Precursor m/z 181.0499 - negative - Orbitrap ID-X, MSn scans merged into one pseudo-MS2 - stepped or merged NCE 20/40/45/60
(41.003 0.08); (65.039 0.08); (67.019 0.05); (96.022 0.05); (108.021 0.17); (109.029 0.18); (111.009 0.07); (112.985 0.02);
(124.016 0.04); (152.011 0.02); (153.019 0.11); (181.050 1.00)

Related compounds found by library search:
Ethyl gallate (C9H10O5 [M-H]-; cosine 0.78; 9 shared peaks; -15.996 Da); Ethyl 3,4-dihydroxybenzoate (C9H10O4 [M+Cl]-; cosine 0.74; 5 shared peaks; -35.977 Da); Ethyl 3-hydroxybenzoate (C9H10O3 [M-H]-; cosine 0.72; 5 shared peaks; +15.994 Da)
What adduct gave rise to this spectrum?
[M-H]-
Which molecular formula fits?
C9H10O4
Can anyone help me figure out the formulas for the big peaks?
153.019 C7H5O4-; 109.029 C6H5O2-; 108.021 C6H4O2-
In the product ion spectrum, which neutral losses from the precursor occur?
C2H4 (ethylene) to 153.019
What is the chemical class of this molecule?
Benzenoids / Benzene and substituted derivatives
Please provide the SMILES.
CCOC(=O)c1cc(O)cc(O)c1
Known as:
Ethyl 3,5-dihydroxybenzoate
